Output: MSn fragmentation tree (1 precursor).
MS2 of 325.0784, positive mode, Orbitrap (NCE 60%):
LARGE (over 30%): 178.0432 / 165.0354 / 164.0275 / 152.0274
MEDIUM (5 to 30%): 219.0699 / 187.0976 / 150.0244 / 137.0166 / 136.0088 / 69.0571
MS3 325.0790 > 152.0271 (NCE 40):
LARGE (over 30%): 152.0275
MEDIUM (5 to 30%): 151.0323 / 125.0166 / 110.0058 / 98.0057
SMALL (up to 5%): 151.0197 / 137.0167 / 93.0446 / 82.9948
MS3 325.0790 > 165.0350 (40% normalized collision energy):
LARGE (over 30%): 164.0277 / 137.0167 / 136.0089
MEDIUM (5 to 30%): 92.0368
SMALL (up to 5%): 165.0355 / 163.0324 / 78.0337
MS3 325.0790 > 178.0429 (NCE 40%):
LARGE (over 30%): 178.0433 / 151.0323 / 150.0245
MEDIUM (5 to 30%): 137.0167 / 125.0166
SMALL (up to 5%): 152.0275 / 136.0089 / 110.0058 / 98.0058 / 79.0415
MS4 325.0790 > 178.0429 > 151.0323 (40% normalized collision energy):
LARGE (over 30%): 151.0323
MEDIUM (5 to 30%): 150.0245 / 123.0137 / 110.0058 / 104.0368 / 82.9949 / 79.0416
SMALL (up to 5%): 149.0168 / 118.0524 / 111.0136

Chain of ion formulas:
C13H17N4O2S2+ -(C7H11NO2S)-> C6H6N3S+
C13H17N4O2S2+ -(C6H10NO2S)-> C7H7N3S+
C13H17N4O2S2+ -(C5H9NO2S)-> C8H8N3S+ -(CHN)-> C7H7N2S+
adduct: [M+H]+
formula: C13H16N4O2S2
name: 1-(cyclopropanesulfonyl)-4-{[1,3]thiazolo[4,5-c]pyridin-2-yl}piperazine
smiles: O=S(=O)(C1CC1)N1CCN(c2nc3cnccc3s2)CC1
